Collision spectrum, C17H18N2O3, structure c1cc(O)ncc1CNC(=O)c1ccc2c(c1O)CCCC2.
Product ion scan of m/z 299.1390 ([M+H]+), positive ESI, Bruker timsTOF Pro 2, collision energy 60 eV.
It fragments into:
78.034 46
80.050 37
91.054 29
96.045 69
107.061 54
108.045 23
125.071 100
175.075 36
